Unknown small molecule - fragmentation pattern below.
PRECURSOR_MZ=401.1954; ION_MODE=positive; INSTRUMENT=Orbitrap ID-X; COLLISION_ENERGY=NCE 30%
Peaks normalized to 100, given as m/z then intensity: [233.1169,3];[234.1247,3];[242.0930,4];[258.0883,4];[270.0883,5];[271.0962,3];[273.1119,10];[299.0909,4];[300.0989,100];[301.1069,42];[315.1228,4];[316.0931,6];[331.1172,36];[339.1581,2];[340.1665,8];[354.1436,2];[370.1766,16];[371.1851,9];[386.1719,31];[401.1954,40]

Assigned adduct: [M+H]+. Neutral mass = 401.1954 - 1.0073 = 400.1881 Da.
There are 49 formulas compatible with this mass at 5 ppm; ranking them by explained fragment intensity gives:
C21H30F2O3S -0.6 ppm, 99%
C23H28O6 -1.2 ppm, 99%
C11H29ClN10O2S -0.7 ppm, 98%
C18H29ClN4O4 +1.0 ppm, 87%
Result: C23H28O6 (-1.2 ppm, RDBE 10). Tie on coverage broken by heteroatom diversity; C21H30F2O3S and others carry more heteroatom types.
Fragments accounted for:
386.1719 C22H26O6+, loss of a methyl radical (CH3)
371.1851 C22H27O5+, loss of formaldehyde (CH2O)
370.1766 C22H26O5+, loss of CH3O
340.1665 C21H24O4+, loss of C2H5O2
331.1172 C18H19O6+, loss of C5H10
316.0931 C17H16O6+, loss of C6H13
301.1069 C17H17O5+, loss of C6H12O
300.0989 C17H16O5+, loss of C6H13O
273.1119 C16H17O4+, loss of C7H12O2
Bond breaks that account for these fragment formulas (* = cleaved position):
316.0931 *c1cc(OC)c(OC)c(OC)c1-c1c(*)cc2c(c1OC)OCO2
Classification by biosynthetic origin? Shikimates and Phenylpropanoids > Lignans
The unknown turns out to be Schisandrin B; its formula is C23H28O6 and its SMILES is c1(OC)c(OC)cc2c(c1OC)-c1c(cc3c(c1OC)OCO3)CC(C)C(C)C2.
